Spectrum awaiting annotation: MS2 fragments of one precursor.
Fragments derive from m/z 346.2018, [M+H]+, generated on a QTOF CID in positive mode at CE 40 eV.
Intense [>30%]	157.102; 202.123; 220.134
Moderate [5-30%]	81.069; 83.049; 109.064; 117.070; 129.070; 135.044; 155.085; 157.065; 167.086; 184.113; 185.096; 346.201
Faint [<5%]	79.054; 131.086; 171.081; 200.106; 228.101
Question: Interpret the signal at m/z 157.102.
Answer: C12H13+
Question: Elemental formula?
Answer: C20H27NO4
Question: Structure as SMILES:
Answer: O=C(O)c1ccccc1CC1CCN(C(=O)CCC2CCOC2)CC1
